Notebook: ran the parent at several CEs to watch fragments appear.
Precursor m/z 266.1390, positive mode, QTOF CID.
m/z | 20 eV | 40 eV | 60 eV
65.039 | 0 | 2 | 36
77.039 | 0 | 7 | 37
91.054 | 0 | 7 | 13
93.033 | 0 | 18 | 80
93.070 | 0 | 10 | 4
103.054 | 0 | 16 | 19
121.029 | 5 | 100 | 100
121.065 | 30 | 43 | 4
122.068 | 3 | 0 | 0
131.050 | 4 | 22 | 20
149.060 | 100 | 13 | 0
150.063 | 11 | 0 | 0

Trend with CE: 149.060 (C9H9O2+) dominant early, 121.029 (C7H5O2+) dominant late.
ADDUCT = [M+H]+
FORMULA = C14H19NO4
SMILES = CCOc1ccccc1C(=O)NC(C(=O)O)C(C)C
